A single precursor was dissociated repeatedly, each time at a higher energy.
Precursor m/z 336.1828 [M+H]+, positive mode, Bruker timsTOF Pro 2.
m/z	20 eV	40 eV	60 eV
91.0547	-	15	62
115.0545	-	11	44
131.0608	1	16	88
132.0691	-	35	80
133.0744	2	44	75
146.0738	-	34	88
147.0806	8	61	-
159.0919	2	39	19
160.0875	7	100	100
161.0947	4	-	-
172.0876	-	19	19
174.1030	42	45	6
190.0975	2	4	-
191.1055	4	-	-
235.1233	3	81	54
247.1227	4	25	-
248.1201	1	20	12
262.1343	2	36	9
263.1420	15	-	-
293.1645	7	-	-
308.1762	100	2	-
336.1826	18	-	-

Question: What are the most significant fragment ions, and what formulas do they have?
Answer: 147.0806 C10H11O+; 115.0545 C9H7+; 91.0547 C7H7+
Question: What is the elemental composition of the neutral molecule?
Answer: C19H21N5O
Question: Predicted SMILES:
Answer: Cc1ccc(-n2nnnc2N2CCOC(C)(c3ccccc3)C2)cc1
Question: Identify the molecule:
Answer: 2-methyl-4-[1-(4-methylphenyl)-1H-1,2,3,4-tetrazol-5-yl]-2-phenylmorpholine
